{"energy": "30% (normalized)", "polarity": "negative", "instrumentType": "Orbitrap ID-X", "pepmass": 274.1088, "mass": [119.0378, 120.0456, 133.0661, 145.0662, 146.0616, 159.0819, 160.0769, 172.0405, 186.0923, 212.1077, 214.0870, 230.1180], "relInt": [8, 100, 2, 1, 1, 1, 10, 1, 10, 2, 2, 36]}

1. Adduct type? [M-H]-
2. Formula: C15H17NO4
3. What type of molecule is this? Benzenoids > Benzene and substituted derivatives > Benzoyl derivatives
4. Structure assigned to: Obscurolide A2
5. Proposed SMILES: CC(O)C=CC1OC(=O)CC1Nc1ccc(C=O)cc1
